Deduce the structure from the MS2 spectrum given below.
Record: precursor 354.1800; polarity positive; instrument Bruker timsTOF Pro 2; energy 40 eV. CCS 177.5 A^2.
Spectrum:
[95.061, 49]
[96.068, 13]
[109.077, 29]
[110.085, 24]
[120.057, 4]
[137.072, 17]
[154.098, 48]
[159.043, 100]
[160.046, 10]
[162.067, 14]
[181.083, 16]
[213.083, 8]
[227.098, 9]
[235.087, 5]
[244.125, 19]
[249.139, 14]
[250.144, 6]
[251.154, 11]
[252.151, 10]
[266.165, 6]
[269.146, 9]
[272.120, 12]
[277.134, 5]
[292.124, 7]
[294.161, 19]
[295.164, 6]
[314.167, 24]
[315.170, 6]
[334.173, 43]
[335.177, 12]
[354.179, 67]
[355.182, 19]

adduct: [M+H]+
formula: C18H22F3N3O
groups: amide; benzene ring; imidazole; trifluoromethyl
smiles: CCCC(NC(=O)CCc1cncn1C)c1cccc(C(F)(F)F)c1
